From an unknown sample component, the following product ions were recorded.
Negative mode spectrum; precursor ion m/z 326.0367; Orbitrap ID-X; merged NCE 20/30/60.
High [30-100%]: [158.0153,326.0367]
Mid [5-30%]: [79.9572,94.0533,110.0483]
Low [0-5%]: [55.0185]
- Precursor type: [M-H]-
- Predicted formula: C13H14ClN3O3S
- Key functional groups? aniline nitrogen; sulfonamide; benzene ring; pyrazole; aryl chloride
- SMILES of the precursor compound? Cc1n[nH]c(C)c1S(=O)(=O)N1CCOc2ccc(Cl)cc21
- Name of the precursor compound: 6-chloro-4-[(3,5-dimethyl-1H-pyrazol-4-yl)sulfonyl]-3,4-dihydro-2H-1,4-benzoxazine
